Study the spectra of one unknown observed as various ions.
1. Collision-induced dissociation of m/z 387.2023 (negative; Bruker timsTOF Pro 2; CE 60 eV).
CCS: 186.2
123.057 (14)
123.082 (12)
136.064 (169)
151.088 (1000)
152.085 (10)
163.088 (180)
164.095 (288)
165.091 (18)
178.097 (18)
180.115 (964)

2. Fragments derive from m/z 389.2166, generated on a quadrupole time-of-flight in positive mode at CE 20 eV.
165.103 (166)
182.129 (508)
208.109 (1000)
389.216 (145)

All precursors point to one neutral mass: 388.2096 from 387.2023 as [M-H]-, 388.2093 from 389.2166 as [M+H]+.
formula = C18H27F3N4O2
fragments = from the [M-H]- precursor, 180.115 C9H14N3O-; 164.095 C9H12N2O-; 163.088 C9H11N2O-; 151.088 C8H11N2O-; 136.064 C7H8N2O-
smiles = CCc1n[nH]c(=O)c(CNC(=O)NC(C2CCCCC2)C(F)(F)F)c1CC
